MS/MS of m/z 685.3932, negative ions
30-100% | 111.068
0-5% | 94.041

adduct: [2M-H]-
formula: C18H25N5O2
groups: urea, benzene ring
smiles: CC(NC(=O)NCc1ccc(OC2CCCCC2)cc1)c1nc[nH]n1
instrument: Bruker timsTOF Pro 2
collision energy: 60 eV
ccs: 252.9
